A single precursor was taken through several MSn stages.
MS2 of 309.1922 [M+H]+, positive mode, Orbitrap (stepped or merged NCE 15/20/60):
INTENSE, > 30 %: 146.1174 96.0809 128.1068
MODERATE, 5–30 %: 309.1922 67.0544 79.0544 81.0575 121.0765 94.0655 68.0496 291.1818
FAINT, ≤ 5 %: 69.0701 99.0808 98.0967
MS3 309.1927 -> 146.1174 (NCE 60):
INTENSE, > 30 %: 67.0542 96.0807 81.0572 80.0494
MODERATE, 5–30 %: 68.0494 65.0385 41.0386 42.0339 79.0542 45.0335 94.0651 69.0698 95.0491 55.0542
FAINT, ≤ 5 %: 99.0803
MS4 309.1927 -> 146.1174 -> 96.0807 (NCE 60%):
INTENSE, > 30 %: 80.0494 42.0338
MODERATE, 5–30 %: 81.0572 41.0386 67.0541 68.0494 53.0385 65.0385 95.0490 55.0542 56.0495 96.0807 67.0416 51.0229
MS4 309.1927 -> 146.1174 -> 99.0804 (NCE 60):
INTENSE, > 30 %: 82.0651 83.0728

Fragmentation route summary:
C15H25N4O3+ -(C8H9N3O)-> C7H16NO2+ -(CH6O2)-> C6H10N+
C15H25N4O3+ -(C8H9N3O)-> C7H16NO2+ -(CH5NO)-> C6H11O+
- Predicted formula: C15H24N4O3
- Identify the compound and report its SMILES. COCC1(O)CCN(C(=O)NC2CCc3[nH]ncc3C2)CC1
